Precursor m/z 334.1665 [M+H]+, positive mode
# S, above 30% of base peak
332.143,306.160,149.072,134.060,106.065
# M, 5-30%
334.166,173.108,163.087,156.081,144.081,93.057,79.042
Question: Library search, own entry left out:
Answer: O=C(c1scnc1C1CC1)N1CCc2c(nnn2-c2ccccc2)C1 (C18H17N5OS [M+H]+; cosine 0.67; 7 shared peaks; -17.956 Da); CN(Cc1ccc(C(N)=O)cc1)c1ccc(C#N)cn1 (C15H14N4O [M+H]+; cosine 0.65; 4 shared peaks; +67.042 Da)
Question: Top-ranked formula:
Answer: C19H19N5O
Question: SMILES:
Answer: c1(-c2ccccc2)cn(C2CN(C(=O)CCc3cccnc3)C2)nn1
Question: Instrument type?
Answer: Bruker timsTOF Pro 2
Question: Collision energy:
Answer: stepped 20/40/60 eV
Question: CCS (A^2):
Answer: 178.3
